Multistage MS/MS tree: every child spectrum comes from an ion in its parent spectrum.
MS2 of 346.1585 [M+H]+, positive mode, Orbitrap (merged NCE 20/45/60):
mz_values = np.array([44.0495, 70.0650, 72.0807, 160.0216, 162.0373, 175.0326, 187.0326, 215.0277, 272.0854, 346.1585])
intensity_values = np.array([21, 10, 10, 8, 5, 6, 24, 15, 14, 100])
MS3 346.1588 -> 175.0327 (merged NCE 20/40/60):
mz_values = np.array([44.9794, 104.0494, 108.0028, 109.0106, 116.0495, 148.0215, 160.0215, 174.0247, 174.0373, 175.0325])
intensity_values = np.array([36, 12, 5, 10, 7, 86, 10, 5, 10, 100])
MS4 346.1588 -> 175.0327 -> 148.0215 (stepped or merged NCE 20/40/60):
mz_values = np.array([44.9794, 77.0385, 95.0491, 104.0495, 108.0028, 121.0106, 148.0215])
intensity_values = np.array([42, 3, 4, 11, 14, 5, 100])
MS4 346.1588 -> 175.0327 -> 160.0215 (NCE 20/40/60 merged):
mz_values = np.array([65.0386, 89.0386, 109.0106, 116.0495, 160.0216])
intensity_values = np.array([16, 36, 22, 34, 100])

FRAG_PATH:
C18H24N3O2S+ -(C9H17NO2)-> C9H7N2S+ -(CHN)-> C8H6NS+
C18H24N3O2S+ -(C9H17NO2)-> C9H7N2S+ -(HN)-> C9H6NS+
formula	C18H23N3O2S
smiles	C(COCCCC)CN1CC(=O)C(c2nc3ccccc3s2)=C1N
name	(Chimeric precursor selection)
